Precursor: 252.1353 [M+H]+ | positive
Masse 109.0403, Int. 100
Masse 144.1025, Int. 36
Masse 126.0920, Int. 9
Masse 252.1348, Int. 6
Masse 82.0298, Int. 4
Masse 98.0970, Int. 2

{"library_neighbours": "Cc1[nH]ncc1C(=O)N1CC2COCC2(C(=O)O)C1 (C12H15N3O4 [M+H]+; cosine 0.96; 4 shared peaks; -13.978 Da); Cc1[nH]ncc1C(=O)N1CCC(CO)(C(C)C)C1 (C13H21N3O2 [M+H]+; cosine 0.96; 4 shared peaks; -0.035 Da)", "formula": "C12H17N3O3", "fragments": "144.1025 C7H14NO2+, 126.0920 C7H12NO+, 109.0403 C5H5N2O+", "rdbe": "6", "smiles": "Cc1[nH]ncc1C(=O)N1CCC(C(=O)O)CC1C", "instrument": "Bruker timsTOF Pro 2", "collision_energy": "stepped 20/40/60 eV", "ccs": "157.6"}
